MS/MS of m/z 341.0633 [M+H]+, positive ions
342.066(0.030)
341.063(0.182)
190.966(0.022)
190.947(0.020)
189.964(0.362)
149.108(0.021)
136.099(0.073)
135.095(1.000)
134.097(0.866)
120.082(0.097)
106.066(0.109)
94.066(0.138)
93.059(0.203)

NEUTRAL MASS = 340.0551
CANDIDATE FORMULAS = C14H16N2O4S2 (+2.6 ppm), C9H14ClF5N4S (+3.6 ppm), C15H17O5PS (+7.6 ppm); 119 CHNOPSFCl formulas within 10 ppm
FORMULA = C14H16N2O4S2
PRECURSOR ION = C14H17N2O4S2+
FRAGMENTS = 189.964 C5H4NO3S2+, 134.097 C9H12N+, 93.059 C6H7N+
SMILES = Cc1ccc(C(C)(C)NS(=O)(=O)c2csc(C(=O)O)c2)cn1
INSTRUMENT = Bruker timsTOF Pro 2
COLLISION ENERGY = 40 eV
CCS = 173.5
